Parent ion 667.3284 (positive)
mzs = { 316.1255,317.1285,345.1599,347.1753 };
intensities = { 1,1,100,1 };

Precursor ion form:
[2M+Na]+
Candidate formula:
C17H23FN2O3
Which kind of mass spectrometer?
Bruker timsTOF Pro 2
Which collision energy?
60 eV
CCS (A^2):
259.0
